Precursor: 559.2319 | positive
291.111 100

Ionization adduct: [2M+Na]+. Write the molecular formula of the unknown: C16H16N2O2. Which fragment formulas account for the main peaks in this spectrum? 291.111 C16H16N2NaO2+. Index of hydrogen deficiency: 10. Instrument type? Bruker timsTOF Pro 2. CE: 20/40/60 eV combined. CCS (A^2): 231.0.
